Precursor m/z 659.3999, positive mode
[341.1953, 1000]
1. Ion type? [2M+Na]+
2. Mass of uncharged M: 318.2056
3. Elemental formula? C17H26N4O2
4. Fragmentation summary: 341.1953 C17H26N4NaO2+
5. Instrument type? Bruker timsTOF Pro 2
6. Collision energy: 20 eV
7. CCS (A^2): 240.8
